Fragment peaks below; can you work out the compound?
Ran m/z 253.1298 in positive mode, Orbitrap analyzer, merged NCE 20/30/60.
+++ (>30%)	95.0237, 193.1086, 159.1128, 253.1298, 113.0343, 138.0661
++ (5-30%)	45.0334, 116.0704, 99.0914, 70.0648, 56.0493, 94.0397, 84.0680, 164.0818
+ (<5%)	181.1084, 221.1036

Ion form [M+H]+; neutral M computed as 253.1298 - 1.0073 = 252.1225.
My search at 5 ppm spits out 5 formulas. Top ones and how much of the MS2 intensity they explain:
C11H16N4O3 +1.1 ppm, 100%
C9H18F2N4S +2.0 ppm, 7%
C11H24O2S2 +3.0 ppm, 23%
C8H17FN4O4 -3.4 ppm, 31%
C6H17ClN8O +4.5 ppm, 31%
Consensus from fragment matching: C11H16N4O3 (+1.1 ppm error, RDBE 6).
Identify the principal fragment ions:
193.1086 C9H13N4O+, loss of C2H4O2
159.1128 C7H15N2O2+, loss of C4H2N2O
138.0661 C6H8N3O+, loss of C5H9NO2
116.0704 C5H10NO2+, loss of C6H7N3O
99.0914 C5H11N2+, loss of C6H6N2O3
95.0237 C4H3N2O+, loss of C7H14N2O2
70.0648 C4H8N+, loss of C7H9N3O3
56.0493 C3H6N+, loss of C8H11N3O3
45.0334 C2H5O+, loss of C9H12N4O2
The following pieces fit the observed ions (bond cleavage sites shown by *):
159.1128 *N1CCN(C(=O)COC)CC1
95.0237 *C(=O)c1ccn[nH]1
Verdict: COCC(=O)N1CCN(C(=O)c2ccn[nH]2)CC1 (formula C11H16N4O3).
